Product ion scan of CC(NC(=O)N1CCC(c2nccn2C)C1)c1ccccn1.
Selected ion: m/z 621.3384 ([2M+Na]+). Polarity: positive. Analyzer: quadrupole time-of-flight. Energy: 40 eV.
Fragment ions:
above 30% of base peak: [322.165]
5-30%: [174.101]
below 5%: [171.053]
Ion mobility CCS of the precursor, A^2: 244.3
